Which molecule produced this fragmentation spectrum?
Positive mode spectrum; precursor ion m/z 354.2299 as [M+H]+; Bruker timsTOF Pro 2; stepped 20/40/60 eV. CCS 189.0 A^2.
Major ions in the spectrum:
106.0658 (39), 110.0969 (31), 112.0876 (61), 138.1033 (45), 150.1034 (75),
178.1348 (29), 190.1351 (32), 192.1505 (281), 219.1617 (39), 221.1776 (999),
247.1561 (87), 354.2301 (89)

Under [M+H]+, neutral M equals 354.2299 - 1.0073 = 353.2226 Da.
Even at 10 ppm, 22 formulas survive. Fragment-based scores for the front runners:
C17H28FN5O2 -0.2 ppm, 100%
C18H32N3O2P -1.7 ppm, 95%
C20H27N5O +3.0 ppm, 100%
C17H31N5OS -6.5 ppm, 100%
Result: C20H27N5O (+3.0 ppm, RDBE 10). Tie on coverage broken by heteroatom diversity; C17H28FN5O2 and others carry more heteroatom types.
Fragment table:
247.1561 C13H19N4O+, loss of C7H9N
221.1776 C12H21N4+, loss of C8H7NO
192.1505 C11H18N3+, loss of C9H10N2O
150.1034 C8H12N3+, loss of C12H16N2O
112.0876 C5H10N3+, loss of C15H18N2O
Our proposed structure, CC(C)c1n[nH]c(C2CN(C(=O)c3[nH]ccc3C3CC3)CC2C2CC2)n1, matches the formula C20H27N5O.
